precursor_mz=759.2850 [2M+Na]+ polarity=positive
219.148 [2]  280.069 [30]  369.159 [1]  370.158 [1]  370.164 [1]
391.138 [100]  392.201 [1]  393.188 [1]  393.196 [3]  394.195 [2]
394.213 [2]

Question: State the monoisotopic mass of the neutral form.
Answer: 368.1485
Question: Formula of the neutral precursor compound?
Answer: C19H20N4O4
Question: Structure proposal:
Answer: Cc1nccc(C(=O)Nc2cccc(C(=O)N3CCCCC3C(=O)O)c2)n1
Question: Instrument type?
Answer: Bruker timsTOF Pro 2
Question: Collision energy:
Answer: 40 eV
Question: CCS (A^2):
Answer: 277.2
